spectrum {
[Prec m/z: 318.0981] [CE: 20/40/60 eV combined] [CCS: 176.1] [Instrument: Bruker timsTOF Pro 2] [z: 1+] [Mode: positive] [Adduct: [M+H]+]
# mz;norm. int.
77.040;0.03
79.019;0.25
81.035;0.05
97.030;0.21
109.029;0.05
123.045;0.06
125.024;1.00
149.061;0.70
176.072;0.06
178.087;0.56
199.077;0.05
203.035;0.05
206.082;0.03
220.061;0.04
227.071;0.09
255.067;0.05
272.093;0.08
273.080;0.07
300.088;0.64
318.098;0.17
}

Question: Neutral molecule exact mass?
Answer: 317.0899
Question: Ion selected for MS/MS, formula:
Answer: C16H16NO6+
Question: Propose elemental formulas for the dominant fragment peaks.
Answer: 300.088 C16H14NO5+, 178.087 C10H12NO2+, 149.061 C9H9O2+, 125.024 C6H5O3+, 79.019 C5H3O+
Question: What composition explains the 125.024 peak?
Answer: C6H5O3+
Question: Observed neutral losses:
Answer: H2O (water) to 300.088
Question: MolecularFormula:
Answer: C16H15NO6
Question: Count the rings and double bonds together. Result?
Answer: 10
Question: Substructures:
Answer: carboxylic acid, amide, benzene ring, furan
Question: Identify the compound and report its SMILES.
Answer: C1COc2ccc(CC(=O)NCc3ccc(C(=O)O)o3)cc2O1
